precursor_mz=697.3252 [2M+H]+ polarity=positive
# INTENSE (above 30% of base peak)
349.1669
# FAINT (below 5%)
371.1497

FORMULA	C20H20N4O2
PRECURSOR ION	C40H41N8O4+
INSTRUMENT	Bruker timsTOF Pro 2
COLLISION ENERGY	20 eV
CCS	254.5
